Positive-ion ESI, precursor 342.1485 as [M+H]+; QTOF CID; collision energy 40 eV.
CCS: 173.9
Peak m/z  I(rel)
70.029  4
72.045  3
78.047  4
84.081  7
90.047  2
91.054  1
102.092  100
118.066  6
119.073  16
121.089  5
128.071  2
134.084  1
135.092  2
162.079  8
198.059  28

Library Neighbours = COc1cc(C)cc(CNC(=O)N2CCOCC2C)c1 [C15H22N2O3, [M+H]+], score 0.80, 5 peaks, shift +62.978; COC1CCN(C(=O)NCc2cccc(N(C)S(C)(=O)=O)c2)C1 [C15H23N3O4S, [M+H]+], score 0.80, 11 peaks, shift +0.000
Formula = C15H23N3O4S
Fragments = 198.059 C9H12NO2S+; 162.079 C9H10N2O+; 119.073 C8H9N+; 102.092 C5H12NO+; 84.081 C5H10N+
Smiles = CC1COCCN1C(=O)NCc1cccc(N(C)S(C)(=O)=O)c1
